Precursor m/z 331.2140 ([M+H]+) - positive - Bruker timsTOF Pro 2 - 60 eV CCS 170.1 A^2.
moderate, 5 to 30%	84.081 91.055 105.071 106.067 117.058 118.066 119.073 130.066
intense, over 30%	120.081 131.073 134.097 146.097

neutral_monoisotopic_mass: 330.2056
Precursor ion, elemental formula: C18H27N4O2+
Which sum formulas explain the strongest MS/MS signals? 146.097 C10H12N+; 134.097 C9H12N+; 131.073 C9H9N+; 120.081 C8H10N+; 118.066 C8H8N+
Identify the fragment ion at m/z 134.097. C9H12N+
What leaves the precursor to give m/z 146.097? C8H15N3O2
Motif-indicating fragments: 91.055 = benzyl/tropylium; 84.081 = tetrahydropyridinium (piperidine type)
So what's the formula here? C18H26N4O2
RDB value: 8
What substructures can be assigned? amide, aniline nitrogen, urea, benzene ring, piperidine
Any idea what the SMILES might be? CC(=O)N1CCC(NC(=O)N2CCN(C)c3ccccc3C2)CC1
Compound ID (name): N-(1-acetylpiperidin-4-yl)-1-methyl-2,3,4,5-tetrahydro-1H-1,4-benzodiazepine-4-carboxamide
